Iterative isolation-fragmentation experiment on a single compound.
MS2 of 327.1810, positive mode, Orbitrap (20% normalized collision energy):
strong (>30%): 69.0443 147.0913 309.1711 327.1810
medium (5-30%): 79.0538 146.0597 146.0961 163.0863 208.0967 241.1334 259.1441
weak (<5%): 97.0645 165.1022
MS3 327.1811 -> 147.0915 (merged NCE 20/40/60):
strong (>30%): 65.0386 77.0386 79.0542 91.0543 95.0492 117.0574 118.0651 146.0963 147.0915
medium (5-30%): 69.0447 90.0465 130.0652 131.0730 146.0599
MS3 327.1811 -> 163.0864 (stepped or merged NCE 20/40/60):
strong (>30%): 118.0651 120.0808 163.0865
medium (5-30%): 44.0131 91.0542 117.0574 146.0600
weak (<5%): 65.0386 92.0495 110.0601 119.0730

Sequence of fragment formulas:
C18H23N4O2+ -(C9H12N2O2)-> C9H11N2+
C18H23N4O2+ -(C9H12N2O)-> C9H11N2O+
Question: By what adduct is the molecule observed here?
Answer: [M+H]+
Question: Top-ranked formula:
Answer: C18H22N4O2
Question: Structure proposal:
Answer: O=C(NC1CC(Cn2cccn2)CC1O)c1ccnc2c1CCC2
